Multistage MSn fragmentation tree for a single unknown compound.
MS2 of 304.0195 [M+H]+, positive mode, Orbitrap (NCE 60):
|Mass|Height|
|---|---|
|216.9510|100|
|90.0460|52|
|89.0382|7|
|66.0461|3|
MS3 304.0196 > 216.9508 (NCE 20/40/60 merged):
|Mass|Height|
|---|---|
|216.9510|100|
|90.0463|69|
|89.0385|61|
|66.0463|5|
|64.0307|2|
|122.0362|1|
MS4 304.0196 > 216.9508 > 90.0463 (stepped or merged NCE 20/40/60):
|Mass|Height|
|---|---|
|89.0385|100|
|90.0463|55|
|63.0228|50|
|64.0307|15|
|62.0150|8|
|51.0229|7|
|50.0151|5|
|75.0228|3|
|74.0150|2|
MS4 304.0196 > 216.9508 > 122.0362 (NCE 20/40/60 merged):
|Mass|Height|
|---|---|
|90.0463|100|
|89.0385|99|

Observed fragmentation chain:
C11H15INO+ -(C4H9NO)-> C7H6I+ -(I)-> C7H6+
Question: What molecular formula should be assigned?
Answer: C11H14INO
Question: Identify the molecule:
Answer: 4-(4-Iodobenzyl)morpholine
Question: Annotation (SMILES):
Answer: Ic1ccc(CN2CCOCC2)cc1
